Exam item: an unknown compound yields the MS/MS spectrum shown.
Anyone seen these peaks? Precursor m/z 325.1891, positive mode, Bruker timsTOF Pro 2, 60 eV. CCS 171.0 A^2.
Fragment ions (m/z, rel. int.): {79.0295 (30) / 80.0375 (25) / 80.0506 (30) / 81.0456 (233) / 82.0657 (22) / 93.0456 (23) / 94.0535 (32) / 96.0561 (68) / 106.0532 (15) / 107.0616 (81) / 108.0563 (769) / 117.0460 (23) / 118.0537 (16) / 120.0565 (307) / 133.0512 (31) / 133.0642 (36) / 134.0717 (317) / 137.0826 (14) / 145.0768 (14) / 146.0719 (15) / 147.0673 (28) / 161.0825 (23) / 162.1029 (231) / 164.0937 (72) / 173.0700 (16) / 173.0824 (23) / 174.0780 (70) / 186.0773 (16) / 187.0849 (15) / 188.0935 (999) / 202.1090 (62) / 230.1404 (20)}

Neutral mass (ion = [M+H]+): 325.1891 - 1.0073 = 324.1818 Da.
Of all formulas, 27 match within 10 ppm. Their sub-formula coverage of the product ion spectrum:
C13H21FN8O -1.3 ppm, 100%
C16H20N8 +2.3 ppm, 100%
C15H24N4O4 +6.4 ppm, 99%
C13H24N8S -8.1 ppm, 100%
Equal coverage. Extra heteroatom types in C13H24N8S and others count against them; C16H20N8 stands (+2.3 ppm, RDBE 11).
Top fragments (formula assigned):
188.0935 C9H10N5+, loss of C7H11N3
134.0717 C7H8N3+, loss of C9H13N5
120.0565 C6H6N3+, loss of C10H15N5
108.0563 C5H6N3+, loss of C11H15N5
81.0456 C4H5N2+, loss of C12H16N6
Substructure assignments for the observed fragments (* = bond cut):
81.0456 *c1cccnn1
Assigned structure CN(c1ncnc2c1cnn2C)C1CCCN(c2cccnn2)C1; molecular formula C16H20N8.
